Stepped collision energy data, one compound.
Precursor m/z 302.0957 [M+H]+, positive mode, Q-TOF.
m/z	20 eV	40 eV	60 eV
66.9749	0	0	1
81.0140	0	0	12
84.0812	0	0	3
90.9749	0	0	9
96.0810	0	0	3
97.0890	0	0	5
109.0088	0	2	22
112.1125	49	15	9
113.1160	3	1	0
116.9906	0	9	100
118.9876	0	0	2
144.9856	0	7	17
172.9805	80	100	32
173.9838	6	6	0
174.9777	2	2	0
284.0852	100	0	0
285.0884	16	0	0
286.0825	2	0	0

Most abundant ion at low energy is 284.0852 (C14H16ClFNO2+); at high energy it is 116.9906 (C5H3ClF+).
- Which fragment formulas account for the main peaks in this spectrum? 284.0852 C14H16ClFNO2+; 172.9805 C7H3ClFO2+; 144.9856 C6H3ClFO+; 116.9906 C5H3ClF+; 112.1125 C7H14N+; 109.0088 C6H2FO+; 81.0140 C5H2F+
- Neutral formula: C14H17ClFNO3
- Structure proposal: CC(C)(O)C1CCCN1C(=O)c1cc(F)c(O)c(Cl)c1
